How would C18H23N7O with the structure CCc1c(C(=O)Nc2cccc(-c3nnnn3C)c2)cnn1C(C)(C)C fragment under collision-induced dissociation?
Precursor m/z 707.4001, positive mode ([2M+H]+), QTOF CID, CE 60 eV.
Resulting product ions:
(97.077 7); (123.056 20); (148.088 33); (241.109 33); (255.125 84); (270.136 11); (298.142 100)
